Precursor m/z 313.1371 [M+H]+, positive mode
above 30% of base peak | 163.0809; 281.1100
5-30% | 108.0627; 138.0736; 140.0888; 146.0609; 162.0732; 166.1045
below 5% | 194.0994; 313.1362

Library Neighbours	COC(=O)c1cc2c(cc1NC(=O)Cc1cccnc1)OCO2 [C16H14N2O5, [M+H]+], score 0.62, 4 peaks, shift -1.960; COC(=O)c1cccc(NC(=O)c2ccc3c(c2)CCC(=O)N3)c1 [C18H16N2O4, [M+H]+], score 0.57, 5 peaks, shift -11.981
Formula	C15H18F2N2O3
Fragments	281.1100 C14H15F2N2O2+, 163.0809 C7H11F2NO+, 162.0732 C7H10F2NO+, 146.0609 C6H9FNO2+, 140.0888 C5H12F2NO+
Neutral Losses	CH4O (methanol) to 281.1100
Smiles	COCCN(CC(F)F)C(=O)C(C)Oc1cccc(C#N)c1
Instrument	Bruker timsTOF Pro 2
Collision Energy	20 eV
